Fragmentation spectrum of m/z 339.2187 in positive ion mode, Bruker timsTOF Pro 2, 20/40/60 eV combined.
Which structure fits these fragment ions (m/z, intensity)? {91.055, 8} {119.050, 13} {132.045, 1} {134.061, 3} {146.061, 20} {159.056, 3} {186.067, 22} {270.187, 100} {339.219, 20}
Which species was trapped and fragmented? [M+H]+
Composition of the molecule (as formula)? C20H26N4O
What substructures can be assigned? amide, benzene ring, piperidine
Translate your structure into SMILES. O=C(c1ccccc1Cn1cncn1)N1CCC2(CCCCC2)CC1
